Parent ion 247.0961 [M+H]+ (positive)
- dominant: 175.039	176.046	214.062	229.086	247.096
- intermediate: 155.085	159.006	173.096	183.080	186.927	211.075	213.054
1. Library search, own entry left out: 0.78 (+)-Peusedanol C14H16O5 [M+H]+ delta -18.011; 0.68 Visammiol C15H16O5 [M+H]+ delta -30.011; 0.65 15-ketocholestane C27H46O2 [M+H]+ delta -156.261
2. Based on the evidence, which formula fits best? C14H14O4
3. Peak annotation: 229.086 C14H13O3+; 214.062 C13H10O3+; 213.054 C13H9O3+; 176.046 C10H8O3+; 175.039 C10H7O3+
4. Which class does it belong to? Coumarins and derivatives / Pyranocoumarins
5. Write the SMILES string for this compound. CC1(C)Oc2cc3oc(=O)ccc3cc2CC1O
6. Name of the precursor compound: Decursinol, (-)-
7. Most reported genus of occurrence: Angelica
8. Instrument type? Orbitrap ID-X
9. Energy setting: 45% (normalized)
